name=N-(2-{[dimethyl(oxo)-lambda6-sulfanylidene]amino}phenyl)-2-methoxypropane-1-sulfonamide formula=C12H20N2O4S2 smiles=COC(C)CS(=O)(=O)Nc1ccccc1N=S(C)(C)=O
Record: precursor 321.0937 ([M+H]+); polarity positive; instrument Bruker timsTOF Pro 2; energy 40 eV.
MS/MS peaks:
- above 30% of base peak: 106.0530 107.0604
- 5-30%: 184.0671 108.0684 169.0438 105.0451 154.0198 79.0418 132.0685 119.0606
- below 5%: 79.0216 80.0496 151.0328 78.0137 121.0761 133.0759 78.9853 147.0923
CCS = 166.2
